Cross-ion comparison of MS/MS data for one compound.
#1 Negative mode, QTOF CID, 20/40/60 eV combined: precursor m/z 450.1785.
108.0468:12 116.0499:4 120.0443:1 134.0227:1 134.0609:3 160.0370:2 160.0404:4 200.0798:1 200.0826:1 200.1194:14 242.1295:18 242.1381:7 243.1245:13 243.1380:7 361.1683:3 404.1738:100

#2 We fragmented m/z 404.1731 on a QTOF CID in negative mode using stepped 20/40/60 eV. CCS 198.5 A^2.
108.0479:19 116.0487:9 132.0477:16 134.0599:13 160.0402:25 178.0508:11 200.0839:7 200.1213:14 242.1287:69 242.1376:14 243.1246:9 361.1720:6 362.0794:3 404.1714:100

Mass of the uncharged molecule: 405.1803 from 450.1785 as [M+HCOO]-; 405.1804 from 404.1731 as [M-H]-.
formula: C22H23N5O3
fragments: from the [M-H]- precursor, 361.1720 C21H21N4O2-; 200.1213 C12H14N3-; 200.0839 C11H10N3O-; 132.0477 C8H6NO-; 108.0479 C6H6NO-
smiles: C1CC1c1cc(C(=O)N2CC(C(N)=O)Oc3ccccc32)c2cnn(C(C)C)c2n1
